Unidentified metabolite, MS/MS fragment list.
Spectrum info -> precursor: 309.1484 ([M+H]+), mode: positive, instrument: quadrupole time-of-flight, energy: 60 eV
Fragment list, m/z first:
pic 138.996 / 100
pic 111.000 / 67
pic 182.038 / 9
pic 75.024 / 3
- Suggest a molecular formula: C15H21ClN4O
- Molecule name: N-[2-({amino[(cyclobutylmethyl)amino]methylidene}amino)ethyl]-4-chlorobenzamide
- Which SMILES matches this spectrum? NC(=NCCNC(=O)c1ccc(Cl)cc1)NCC1CCC1
